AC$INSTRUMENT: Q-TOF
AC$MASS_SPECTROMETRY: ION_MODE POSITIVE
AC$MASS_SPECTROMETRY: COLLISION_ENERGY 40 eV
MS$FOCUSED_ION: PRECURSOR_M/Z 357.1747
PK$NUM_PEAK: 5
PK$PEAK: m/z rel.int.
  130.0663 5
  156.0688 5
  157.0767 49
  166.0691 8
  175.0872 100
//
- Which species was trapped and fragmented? [M+H]+
- From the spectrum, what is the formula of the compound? C19H24N4OS
- Proper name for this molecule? 2-(pyrrolidin-1-yl)-N-[2-(4,5,6,7-tetrahydro-1,3-benzothiazol-2-yl)ethyl]pyridine-3-carboxamide
- Best-matching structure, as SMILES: O=C(NCCc1nc2c(s1)CCCC2)c1cccnc1N1CCCC1
